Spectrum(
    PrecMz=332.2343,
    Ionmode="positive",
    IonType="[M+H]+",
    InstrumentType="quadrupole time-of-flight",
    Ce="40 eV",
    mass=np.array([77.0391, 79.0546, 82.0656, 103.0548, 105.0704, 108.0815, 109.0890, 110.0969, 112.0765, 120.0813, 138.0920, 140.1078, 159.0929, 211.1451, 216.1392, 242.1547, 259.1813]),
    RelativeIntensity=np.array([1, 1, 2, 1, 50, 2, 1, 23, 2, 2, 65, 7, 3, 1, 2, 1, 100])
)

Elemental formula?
C19H29N3O2
Exercise: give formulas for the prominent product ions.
259.1813 C16H23N2O+, 138.0920 C8H12NO+, 105.0704 C8H9+
How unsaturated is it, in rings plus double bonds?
7
Molecular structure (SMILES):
Cc1ccc(CNC(=O)C2CCN(C(C)C(=O)N(C)C)CC2)cc1
